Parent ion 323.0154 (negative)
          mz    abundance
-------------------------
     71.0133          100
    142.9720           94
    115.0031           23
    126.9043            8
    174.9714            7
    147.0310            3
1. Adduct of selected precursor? [M-H]-
2. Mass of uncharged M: 324.0223
3. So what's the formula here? C15H13ClO4S
4. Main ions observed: 71.0133 C3H3O2-
5. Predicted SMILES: O=C1OC2C3CC(C2Sc2ccc(Cl)cc2)C(C(=O)O)C13
6. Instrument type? Orbitrap ID-X
7. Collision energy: NCE 60
